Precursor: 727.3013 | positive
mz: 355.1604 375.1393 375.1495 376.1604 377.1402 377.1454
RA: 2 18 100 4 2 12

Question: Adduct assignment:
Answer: [2M+Na]+
Question: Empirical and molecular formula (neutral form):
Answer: C16H24N4O3S
Question: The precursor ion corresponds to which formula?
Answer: C32H48N8NaO6S2+
Question: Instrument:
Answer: Bruker timsTOF Pro 2
Question: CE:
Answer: 60 eV
Question: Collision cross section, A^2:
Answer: 270.7
